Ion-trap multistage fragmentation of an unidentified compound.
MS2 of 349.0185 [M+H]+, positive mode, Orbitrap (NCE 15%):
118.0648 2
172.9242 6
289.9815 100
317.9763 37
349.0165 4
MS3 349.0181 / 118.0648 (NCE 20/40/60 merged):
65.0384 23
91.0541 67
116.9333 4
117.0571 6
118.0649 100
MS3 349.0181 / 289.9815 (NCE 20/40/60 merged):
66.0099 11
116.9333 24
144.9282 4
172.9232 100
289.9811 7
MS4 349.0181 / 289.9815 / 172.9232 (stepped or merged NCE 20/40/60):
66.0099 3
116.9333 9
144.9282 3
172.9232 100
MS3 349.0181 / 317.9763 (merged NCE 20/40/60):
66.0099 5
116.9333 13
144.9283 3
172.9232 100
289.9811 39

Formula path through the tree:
C15H14BrN2O3+, minus C7H6BrNO3 gives C8H8N+
C15H14BrN2O3+, minus C2H5NO gives C13H9BrNO2+, minus C8H7N gives C5H2BrO2+
C15H14BrN2O3+, minus CH5N gives C14H9BrNO3+
{"formula": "C15H13BrN2O3", "smiles": "CNC(=O)C1Cc2ccccc2N1C(=O)c1ccc(Br)o1"}
